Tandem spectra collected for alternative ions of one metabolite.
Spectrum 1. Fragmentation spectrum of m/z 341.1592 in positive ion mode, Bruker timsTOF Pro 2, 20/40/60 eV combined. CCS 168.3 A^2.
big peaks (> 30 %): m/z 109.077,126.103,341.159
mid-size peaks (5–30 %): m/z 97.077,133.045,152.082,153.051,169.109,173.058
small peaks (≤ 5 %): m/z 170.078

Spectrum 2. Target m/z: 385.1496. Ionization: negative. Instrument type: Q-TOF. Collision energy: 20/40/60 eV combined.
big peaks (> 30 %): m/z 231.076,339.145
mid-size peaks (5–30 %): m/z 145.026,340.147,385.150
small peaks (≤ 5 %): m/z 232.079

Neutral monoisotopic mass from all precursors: 340.1519 from 341.1592 as [M+H]+; 340.1514 from 385.1496 as [M+HCOO]-.
{"formula": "C16H19F3N4O", "fragments": "from the [M+HCOO]- precursor, 339.145 C16H18F3N4O-, 231.076 C10H10F3N2O-, 145.026 C7H4F3-", "smiles": "CC(NC(=O)NCCc1ccnn1C)c1ccc(C(F)(F)F)cc1"}
